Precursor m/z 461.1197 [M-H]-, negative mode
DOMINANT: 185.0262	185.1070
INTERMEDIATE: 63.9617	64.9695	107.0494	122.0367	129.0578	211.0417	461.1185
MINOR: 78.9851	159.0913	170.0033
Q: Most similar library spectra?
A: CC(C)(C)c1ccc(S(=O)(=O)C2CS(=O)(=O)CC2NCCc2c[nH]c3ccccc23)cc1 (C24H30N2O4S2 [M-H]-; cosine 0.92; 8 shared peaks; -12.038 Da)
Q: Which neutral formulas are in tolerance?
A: C15H26ClF6N2O3P (-0.9 ppm), C22H26N2O5S2 (-2.9 ppm), C16H25F3N2O8S (-3.0 ppm); 176 CHNOPSFCl formulas within 5 ppm
Q: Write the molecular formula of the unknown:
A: C22H26N2O5S2
Q: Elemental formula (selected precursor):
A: C22H25N2O5S2-
Q: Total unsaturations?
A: 11
Q: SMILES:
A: c1[nH]c2ccccc2c1CCNC1CS(=O)(=O)CC1S(=O)(=O)c1ccc(OC)c(C)c1
Q: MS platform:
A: Orbitrap ID-X
Q: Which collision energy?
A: merged NCE 20/30/60
